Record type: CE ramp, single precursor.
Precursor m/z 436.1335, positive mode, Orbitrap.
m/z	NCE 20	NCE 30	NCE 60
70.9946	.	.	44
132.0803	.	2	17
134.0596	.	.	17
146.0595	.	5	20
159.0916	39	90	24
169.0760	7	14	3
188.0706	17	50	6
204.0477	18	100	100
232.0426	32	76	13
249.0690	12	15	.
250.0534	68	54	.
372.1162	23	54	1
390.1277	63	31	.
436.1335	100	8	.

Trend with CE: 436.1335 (C23H22N3O4S+) dominant early, 204.0477 (C11H10NOS+) dominant late.
{"adduct": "[M+H]+", "fragments": "390.1277 C22H20N3O2S+, 372.1162 C22H18N3OS+, 249.0690 C12H13N2O2S+, 232.0426 C12H10NO2S+, 204.0477 C11H10NOS+, 188.0706 C11H10NO2+, 169.0760 C11H9N2+, 159.0916 C10H11N2+", "formula": "C23H21N3O4S", "smiles": "COc1cccc(-c2nc(CC(=O)NC(Cc3c[nH]c4ccccc34)C(=O)O)cs2)c1"}
